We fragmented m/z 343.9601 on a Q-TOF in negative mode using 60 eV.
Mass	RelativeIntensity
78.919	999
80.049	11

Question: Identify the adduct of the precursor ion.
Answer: [M-H]-
Question: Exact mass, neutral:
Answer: 344.9670
Question: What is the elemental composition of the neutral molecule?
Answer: C12H12BrNO4S
Question: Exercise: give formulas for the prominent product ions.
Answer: 78.919 Br-
Question: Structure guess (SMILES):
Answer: O=C(O)c1ccc(Br)cc1S(=O)(=O)NC1C=CCC1
